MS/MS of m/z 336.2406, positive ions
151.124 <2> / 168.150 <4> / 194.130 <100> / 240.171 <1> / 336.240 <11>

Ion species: [M+H]+
Formula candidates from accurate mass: C17H29N5O2 (+3.6 ppm), C14H33N5O2S (-6.5 ppm), C12H27F2N9 (-7.2 ppm), C16H33NO6 (+7.6 ppm); 10 CHNOPSFCl formulas within 10 ppm
MolecularFormula: C17H29N5O2
What's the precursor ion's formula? C17H30N5O2+
Top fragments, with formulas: 194.130 C10H16N3O+; 168.150 C9H18N3+
Which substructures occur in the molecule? amide, urea, piperidine, pyrazole
Tentative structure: CC(=O)N1CCC(NC(=O)NCC(C)Cn2nc(C)cc2C)CC1
MS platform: Bruker timsTOF Pro 2
CE: 20 eV
CCS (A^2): 187.2
